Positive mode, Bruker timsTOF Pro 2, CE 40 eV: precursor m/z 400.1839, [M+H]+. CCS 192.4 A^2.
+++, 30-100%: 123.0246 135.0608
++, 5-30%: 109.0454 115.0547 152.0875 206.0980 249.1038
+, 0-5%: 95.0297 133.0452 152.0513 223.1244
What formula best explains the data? C22H23F2N3O2
Please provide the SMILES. O=C(NC1CCN(C(=O)c2ccccc2F)CC1)NC1CC1c1cccc(F)c1
